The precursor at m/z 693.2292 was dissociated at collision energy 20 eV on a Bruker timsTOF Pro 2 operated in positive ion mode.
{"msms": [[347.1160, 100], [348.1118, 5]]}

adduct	[2M+H]+
formula	C16H18N4O3S
